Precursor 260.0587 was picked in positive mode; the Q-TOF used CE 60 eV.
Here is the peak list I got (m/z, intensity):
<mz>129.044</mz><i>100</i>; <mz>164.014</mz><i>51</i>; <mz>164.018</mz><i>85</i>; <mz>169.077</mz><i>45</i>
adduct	[M+H-CH3OH]+
precursor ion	C13H11ClN3O+
formula	C14H14ClN3O2
rdbe	9
groups	amide, methoxy, pyridine, aryl chloride
name	N-(6-chloro-1,8-naphthyridin-2-yl)-2-cyclopropyl-2-methoxyacetamide
smiles	COC(C(=O)Nc1ccc2cc(Cl)cnc2n1)C1CC1
